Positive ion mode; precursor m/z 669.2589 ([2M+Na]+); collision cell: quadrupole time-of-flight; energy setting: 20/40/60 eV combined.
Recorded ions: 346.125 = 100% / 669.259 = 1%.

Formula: C14H20F3NO4
